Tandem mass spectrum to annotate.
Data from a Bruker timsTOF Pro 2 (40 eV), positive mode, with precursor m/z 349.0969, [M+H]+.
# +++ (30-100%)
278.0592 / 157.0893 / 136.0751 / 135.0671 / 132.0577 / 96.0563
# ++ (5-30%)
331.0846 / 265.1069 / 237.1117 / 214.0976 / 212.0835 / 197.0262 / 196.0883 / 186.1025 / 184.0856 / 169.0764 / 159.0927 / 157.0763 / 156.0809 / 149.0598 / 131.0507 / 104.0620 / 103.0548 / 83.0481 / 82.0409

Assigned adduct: [M+H]+. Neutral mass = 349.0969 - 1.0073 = 348.0896 Da.
At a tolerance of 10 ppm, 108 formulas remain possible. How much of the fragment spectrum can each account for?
C15H13F5N2O2 -0.3 ppm, 92%
C15H16N4O4S +1.1 ppm, 100%
C15H14ClFN6O -1.6 ppm, 100%
C13H18FN2O6P +2.8 ppm, 95%
Tied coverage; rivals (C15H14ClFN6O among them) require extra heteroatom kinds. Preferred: C15H16N4O4S, +1.1 ppm, RDBE 10.
Peak-by-peak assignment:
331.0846 C15H15N4O3S+, loss of water (H2O)
278.0592 C12H12N3O3S+, loss of C3H5NO
197.0262 C9H9O3S+, loss of C6H8N4O
135.0671 C6H7N4+, loss of C9H10O4S
132.0577 C4H10N3S+, loss of C11H7NO4
131.0507 C9H7O+, loss of C6H10N4O3S
104.0620 C8H8+, loss of C7H9N4O4S
103.0548 C8H7+, loss of C7H10N4O4S
96.0563 C4H6N3+, loss of C11H11NO4S
Fragmentation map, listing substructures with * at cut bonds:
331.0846 *C(=O)c1cc(S(=O)(=O)Nc2ccn(CCC#N)n2)ccc1CC
278.0592 *C(=O)c1cc(S(=O)(=O)Nc2ccn(*)n2)ccc1CC
197.0262 *C(=O)c1cc(S(*)(=O)=O)ccc1CC
135.0671 *Nc1ccn(CCC#N)n1
The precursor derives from 5-{[1-(2-cyanoethyl)-1H-pyrazol-3-yl]sulfamoyl}-2-ethylbenzoic acid (C15H16N4O4S), SMILES CCc1ccc(S(=O)(=O)Nc2ccn(CCC#N)n2)cc1C(=O)O.
